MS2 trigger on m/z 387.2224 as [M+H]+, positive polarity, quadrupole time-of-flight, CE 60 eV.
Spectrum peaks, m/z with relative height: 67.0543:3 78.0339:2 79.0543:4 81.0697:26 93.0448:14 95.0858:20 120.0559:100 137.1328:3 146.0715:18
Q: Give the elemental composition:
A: C21H30N4OS
Q: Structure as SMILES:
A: CSCCC(NC(=O)C1CCC2CCCCC2C1)c1nnc2ccccn12
Q: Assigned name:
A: N-[3-(methylsulfanyl)-1-{[1,2,4]triazolo[4,3-a]pyridin-3-yl}propyl]-decahydronaphthalene-2-carboxamide
